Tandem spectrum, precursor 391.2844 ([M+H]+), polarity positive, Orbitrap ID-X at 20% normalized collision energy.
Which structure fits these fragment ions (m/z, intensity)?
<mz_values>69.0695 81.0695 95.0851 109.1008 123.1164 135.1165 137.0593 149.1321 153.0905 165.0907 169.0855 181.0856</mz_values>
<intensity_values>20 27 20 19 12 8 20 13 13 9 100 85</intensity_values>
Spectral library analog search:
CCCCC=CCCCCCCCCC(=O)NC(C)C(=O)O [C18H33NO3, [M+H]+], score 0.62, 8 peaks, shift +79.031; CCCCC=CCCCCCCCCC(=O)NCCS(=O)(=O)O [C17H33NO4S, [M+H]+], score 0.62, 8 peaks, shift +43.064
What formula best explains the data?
C24H38O4
Characteristic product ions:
69.0695 = prenyl cation
Unsaturation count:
6
Structure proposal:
COC1=C(OC)C(O)C(CC=C(C)CCC=C(C)CCC=C(C)C)C(C)C1=O
Any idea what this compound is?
antroquinonol
Family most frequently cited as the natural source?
Polyporaceae
